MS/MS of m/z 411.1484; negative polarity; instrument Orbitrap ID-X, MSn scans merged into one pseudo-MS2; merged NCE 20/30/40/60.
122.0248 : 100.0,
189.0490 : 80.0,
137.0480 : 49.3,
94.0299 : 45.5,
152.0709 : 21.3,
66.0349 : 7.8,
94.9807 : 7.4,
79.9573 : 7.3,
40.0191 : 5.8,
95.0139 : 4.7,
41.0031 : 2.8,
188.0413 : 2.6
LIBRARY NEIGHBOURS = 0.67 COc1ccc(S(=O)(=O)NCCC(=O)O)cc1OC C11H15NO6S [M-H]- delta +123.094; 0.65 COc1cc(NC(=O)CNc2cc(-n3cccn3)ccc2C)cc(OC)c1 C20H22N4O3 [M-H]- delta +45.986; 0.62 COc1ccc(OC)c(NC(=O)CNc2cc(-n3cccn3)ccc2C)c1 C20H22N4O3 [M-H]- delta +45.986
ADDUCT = [M-H]-
FORMULA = C21H24N4O3S
PRECURSOR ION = C21H23N4O3S-
FRAGMENTS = 189.0490 C10H9N2S-; 137.0480 C7H7NO2-; 79.9573 O3S-; 40.0191 C2H2N-
RDBE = 12
SMILES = COc1cccc(NC(=O)NCCn2nc(-c3ccsc3)cc2C2CC2)c1OC
